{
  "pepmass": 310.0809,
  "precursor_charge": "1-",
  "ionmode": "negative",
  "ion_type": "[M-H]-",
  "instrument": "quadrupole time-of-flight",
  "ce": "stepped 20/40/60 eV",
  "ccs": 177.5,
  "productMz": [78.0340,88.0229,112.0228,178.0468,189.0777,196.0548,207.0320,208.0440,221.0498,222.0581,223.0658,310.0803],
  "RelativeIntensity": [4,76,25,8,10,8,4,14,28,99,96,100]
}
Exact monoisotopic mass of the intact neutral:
311.0875
What's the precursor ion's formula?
C12H16N5OS2-
Main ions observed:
196.0548 C8H10N3OS-; 112.0228 C5H6NS-
What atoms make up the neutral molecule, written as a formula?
C12H17N5OS2
double_bond_equivalents:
7
Predicted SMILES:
N(C(=O)N(C)Cc1ncc(CC)s1)c1nnc(CC)s1
